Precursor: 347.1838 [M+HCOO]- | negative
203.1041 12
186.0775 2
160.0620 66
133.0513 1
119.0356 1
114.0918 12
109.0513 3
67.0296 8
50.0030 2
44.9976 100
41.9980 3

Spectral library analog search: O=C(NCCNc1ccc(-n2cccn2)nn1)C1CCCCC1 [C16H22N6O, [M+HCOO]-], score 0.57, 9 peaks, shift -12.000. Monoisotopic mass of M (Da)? 302.1855. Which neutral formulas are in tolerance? C15H22N6O (+0.3 ppm), C20H24F2 (+3.3 ppm), C14H26N2O5 (+4.7 ppm); 9 CHNOPSFCl formulas within 5 ppm. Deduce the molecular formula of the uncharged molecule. C15H22N6O. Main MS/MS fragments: 203.1041 C9H11N6-, 114.0918 C6H12NO-, 67.0296 C3H3N2-, 41.9980 CNO-. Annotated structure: CCC(CC)C(=O)NCCNc1ccc(-n2cccn2)nn1. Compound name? 2-ethyl-N-(2-{[6-(1H-pyrazol-1-yl)-3-pyridazinyl]amino}ethyl)butanamide. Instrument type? Orbitrap ID-X. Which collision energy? NCE 60%.
